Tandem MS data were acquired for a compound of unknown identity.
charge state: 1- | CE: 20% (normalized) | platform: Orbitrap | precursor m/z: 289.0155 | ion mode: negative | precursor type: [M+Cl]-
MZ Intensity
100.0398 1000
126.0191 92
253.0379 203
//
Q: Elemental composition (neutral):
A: C11H11ClN2O3
Q: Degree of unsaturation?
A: 7
Q: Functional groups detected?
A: carboxylic acid; urea; benzene ring; aryl chloride
Q: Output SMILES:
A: O=C(Nc1ccc(Cl)cc1)NC1(C(=O)O)CC1
